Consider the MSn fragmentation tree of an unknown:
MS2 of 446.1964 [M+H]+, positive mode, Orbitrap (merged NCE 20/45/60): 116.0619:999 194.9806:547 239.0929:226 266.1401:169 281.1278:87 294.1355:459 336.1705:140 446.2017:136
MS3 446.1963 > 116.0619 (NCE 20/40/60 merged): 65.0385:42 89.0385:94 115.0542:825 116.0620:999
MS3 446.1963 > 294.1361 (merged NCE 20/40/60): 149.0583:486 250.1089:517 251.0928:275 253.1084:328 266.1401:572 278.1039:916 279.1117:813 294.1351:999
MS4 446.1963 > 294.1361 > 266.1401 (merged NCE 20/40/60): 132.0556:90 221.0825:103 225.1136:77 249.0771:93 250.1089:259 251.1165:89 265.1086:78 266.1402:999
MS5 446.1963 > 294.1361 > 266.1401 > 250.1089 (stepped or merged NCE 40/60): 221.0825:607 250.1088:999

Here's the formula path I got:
C20H28N7O3S+ -(C11H20N7O3S)-> C9H8+
C20H28N7O3S+ -(C4H12N2O2S)-> C16H16N5O+ -(CO)-> C15H16N5+ -(CH4)-> C14H12N5+
formula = C20H27N7O3S
smiles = CCS(=O)(=O)N1CCN(c2ccc(Nc3ncc(C(N)=O)c(NC4CC4)n3)cc2)CC1
name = Cerdulatinib
